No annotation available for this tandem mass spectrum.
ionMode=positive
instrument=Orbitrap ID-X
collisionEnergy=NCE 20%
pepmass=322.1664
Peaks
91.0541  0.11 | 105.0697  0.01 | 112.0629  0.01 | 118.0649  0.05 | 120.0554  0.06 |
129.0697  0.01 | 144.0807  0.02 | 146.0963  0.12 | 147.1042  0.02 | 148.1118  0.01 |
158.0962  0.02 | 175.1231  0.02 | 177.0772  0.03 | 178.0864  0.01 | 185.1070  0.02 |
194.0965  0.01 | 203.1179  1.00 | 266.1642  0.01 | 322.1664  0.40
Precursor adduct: [M+H]+
Determine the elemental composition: C18H19N5O
Molecular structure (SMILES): CCC(Cc1ccccc1)=NNC(=O)Cn1nc2ccccc2n1
